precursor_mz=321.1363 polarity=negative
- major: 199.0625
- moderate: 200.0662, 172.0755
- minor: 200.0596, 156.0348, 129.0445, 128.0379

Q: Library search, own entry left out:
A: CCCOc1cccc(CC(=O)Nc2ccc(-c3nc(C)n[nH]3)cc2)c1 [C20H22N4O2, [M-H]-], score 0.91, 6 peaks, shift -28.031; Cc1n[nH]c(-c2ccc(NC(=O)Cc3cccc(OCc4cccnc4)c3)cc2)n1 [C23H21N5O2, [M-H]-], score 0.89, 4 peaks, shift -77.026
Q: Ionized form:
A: [M-H]-
Q: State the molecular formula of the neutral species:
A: C18H18N4O2
Q: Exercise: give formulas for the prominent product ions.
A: 199.0625 C10H7N4O-
Q: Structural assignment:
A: COC(C(=O)Nc1ccc(-c2nc(C)n[nH]2)cc1)c1ccccc1
Q: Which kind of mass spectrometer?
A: Bruker timsTOF Pro 2
Q: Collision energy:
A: 40 eV
Q: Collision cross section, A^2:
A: 186.9
